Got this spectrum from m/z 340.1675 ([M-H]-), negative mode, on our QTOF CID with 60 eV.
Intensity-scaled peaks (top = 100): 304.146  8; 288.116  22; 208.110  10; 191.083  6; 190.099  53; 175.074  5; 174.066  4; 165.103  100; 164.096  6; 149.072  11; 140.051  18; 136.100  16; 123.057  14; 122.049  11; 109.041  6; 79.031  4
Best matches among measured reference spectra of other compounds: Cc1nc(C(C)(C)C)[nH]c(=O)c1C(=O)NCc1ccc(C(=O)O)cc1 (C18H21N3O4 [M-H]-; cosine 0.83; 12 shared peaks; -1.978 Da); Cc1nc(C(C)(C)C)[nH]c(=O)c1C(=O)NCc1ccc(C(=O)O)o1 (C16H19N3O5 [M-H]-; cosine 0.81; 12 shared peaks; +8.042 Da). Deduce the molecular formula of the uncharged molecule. C19H23N3O3. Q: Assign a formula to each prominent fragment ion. 288.116 C18H14N3O-; 190.099 C10H12N3O-; 165.103 C9H13N2O-; 149.072 C8H9N2O-; 140.051 C10H6N-. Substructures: amide; alcohol; benzene ring; pyrimidine. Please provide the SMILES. Cc1nc(C(C)(C)C)[nH]c(=O)c1C(=O)NC1c2ccccc2CC1O.
